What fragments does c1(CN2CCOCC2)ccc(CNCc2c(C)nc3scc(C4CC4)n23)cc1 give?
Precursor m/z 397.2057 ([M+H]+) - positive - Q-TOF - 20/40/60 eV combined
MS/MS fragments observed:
# m/z, int
113.0172, 5
114.0248, 9
117.0577, 5
132.0813, 8
175.0328, 2
176.0407, 4
179.0647, 68
191.0641, 58
397.2075, 100
Ion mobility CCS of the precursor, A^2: 183.8
